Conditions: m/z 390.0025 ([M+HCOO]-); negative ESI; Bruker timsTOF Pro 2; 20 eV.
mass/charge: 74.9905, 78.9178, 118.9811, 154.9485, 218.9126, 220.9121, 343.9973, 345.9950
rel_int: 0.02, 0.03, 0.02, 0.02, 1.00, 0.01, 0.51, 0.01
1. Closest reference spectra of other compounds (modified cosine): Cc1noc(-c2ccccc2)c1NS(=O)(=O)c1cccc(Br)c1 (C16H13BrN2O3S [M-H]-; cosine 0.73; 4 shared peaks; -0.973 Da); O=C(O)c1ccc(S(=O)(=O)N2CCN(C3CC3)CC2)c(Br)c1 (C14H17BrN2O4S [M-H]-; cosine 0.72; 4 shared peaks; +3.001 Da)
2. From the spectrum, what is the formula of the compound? C13H16BrNO3S
3. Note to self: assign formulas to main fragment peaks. 343.9973 C13H15BrNO3S-, 218.9126 C6H4BrO2S-
4. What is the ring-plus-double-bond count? 6
5. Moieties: amide, sulfone, benzene ring, aryl bromide
6. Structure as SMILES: C=C(C)CNC(=O)CCS(=O)(=O)c1cccc(Br)c1
7. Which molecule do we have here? 3-(3-bromobenzenesulfonyl)-N-(2-methylprop-2-en-1-yl)propanamide
